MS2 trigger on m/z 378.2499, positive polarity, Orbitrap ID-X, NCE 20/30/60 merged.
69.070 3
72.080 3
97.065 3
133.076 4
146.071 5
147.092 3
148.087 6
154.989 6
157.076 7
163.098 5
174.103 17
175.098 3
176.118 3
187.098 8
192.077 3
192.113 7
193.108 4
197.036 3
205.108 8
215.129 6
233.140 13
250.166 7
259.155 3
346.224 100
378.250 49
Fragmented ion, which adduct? [M+H]+
Formula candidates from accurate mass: C19H31N5O3 (-0.2 ppm), C14H32ClN9O (+2.1 ppm), C14H31F4N5O2 (+3.3 ppm), C19H34ClF2N3 (+4.5 ppm); 10 CHNOPSFCl formulas within 5 ppm
State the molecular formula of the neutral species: C19H31N5O3
What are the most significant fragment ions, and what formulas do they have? 346.224 C18H28N5O2+, 233.140 C12H17N4O+, 205.108 C10H13N4O+, 187.098 C10H11N4+, 174.103 C10H12N3+
Which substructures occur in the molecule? amide; methoxy; secondary amine; pyrrolidine; pyrimidine
Resolved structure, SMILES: CNC(=O)c1nc(C)c(C)c(N2CCC(NCC3(OC)CCOCC3)C2)n1
